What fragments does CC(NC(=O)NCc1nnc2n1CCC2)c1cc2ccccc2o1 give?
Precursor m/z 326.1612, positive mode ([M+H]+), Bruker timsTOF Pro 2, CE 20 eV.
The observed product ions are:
139.098 100 [C6H11N4+] | 326.162 69 [C17H20N5O2+] | 182.104 58 [C7H12N5O+] | 145.065 52 [C10H9O+] | 165.078 34 [C7H9N4O+] | 122.072 9 [C6H8N3+]
CCS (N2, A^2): 174.4
